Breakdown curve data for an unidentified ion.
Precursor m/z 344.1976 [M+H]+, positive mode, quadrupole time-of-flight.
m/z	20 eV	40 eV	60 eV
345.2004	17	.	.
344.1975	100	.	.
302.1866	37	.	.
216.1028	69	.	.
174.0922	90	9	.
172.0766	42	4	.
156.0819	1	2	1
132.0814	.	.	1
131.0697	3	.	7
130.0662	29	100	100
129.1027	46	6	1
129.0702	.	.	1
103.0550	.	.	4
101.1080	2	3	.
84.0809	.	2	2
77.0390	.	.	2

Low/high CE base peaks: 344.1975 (C19H26N3O3+) / 130.0662 (C9H8N+).
{"fragments": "302.1866 C17H24N3O2+, 216.1028 C13H14NO2+, 174.0922 C11H12NO+, 172.0766 C11H10NO+, 130.0662 C9H8N+, 129.1027 C6H13N2O+", "formula": "C19H25N3O3", "smiles": "CC(=O)N1CC(CCC(=O)N2CC(=O)NCC2(C)C)c2ccccc21", "name": "4-[3-(1-acetyl-2,3-dihydro-1H-indol-3-yl)propanoyl]-5,5-dimethylpiperazin-2-one"}
